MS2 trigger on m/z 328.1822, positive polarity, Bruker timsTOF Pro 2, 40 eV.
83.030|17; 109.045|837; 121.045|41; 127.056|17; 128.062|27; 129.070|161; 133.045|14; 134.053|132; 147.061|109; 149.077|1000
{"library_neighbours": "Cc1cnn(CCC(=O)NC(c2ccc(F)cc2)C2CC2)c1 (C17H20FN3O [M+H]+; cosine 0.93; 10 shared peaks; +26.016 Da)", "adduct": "[M+H]+", "candidate_formulas": "C19H22FN3O (+0.7 ppm), C17H27FNO2P (-4.3 ppm), C15H31Cl2NO2 (+5.3 ppm); 29 CHNOPSFCl formulas within 10 ppm", "formula": "C19H22FN3O", "diagnostic_ions": "109.045 = fluorobenzyl", "smiles": "CN(CC(=O)NCc1cccnc1)C(c1ccc(F)cc1)C1CC1"}
